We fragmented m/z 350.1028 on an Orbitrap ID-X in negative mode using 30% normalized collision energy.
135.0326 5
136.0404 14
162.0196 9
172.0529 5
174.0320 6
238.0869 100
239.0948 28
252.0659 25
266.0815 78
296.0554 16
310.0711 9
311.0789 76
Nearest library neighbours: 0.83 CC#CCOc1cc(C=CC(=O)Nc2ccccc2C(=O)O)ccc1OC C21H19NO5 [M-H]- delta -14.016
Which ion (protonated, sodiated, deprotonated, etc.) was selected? [M-H]-
What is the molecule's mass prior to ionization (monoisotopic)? 351.1107
Formula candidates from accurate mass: C12H21N3O7S (+0.2 ppm), C14H18N5O4P (+1.2 ppm), C11H23ClFNO8 (+1.3 ppm), C9H21F3N5O2PS (-1.4 ppm), C20H17NO5 (-1.7 ppm); 44 CHNOPSFCl formulas within 5 ppm
Composition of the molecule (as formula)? C20H17NO5
Which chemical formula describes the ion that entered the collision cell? C20H16NO5-
What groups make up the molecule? carboxylic acid; amide; methoxy; benzene ring; alkyne
Resolved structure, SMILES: C#CCOc1ccc(C=CC(=O)Nc2ccccc2C(=O)O)cc1OC
